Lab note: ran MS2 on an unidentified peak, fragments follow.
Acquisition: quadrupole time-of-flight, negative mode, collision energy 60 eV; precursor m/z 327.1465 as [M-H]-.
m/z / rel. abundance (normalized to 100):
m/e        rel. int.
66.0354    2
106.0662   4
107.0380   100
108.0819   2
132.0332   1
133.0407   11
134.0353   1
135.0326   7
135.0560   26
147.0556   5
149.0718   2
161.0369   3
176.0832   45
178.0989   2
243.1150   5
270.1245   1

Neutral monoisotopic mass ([M-H]-): 327.1465 + 1.0073 = 328.1538 Da
Elemental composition C17H20N4O3 (+0.7 ppm, RDBE 10), picked from 45 formulas within 10 ppm.
With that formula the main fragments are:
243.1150 C14H15N2O2-, loss of C3H4N2O
176.0832 C9H10N3O-, loss of C8H9NO2
147.0556 C8H7N2O-, loss of C9H12N2O2
135.0560 C7H7N2O-, loss of C10H12N2O2
133.0407 C7H5N2O-, loss of C10H14N2O2
106.0662 C7H8N-, loss of C10H11N3O3
Substructure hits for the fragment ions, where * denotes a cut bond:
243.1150 *C12CCCC1CN(C(=O)c1ccc(O)nc1C)C2
176.0832 *c1noc(C23CCCC2CN(*)C3)n1
106.0662 *N1CC2CCCC2(*)C1
Everything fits 5-[(3aR,6aR)-3a-(3-methyl-1,2,4-oxadiazol-5-yl)-octahydrocyclopenta[c]pyrrole-2-carbonyl]-6-methylpyridin-2-ol, C17H20N4O3, SMILES Cc1noc(C23CCCC2CN(C(=O)c2ccc(O)nc2C)C3)n1.
